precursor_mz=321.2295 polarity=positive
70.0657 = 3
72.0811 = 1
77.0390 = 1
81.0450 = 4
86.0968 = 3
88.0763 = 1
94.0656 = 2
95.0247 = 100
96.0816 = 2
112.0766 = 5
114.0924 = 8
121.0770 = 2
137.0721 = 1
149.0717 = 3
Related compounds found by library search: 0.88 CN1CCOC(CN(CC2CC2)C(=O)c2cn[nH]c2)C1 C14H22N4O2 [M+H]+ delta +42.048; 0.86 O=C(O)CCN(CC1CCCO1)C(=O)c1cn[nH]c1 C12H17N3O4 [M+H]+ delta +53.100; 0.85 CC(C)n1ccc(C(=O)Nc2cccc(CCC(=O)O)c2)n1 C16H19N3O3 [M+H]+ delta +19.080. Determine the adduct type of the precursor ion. [M+H]+. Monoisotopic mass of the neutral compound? 320.2212. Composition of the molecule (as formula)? C17H28N4O2. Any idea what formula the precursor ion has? C17H29N4O2+. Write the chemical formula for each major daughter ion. 114.0924 C6H12NO+; 112.0766 C6H10NO+; 95.0247 C4H3N2O+; 70.0657 C4H8N+. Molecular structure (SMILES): CC(C)n1nccc1C(=O)N(CC1CC1)CC1CN(C)CCO1. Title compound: N-(cyclopropylmethyl)-N-[(4-methylmorpholin-2-yl)methyl]-1-(propan-2-yl)-1H-pyrazole-5-carboxamide. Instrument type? Bruker timsTOF Pro 2. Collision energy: 60 eV. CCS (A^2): 186.3.
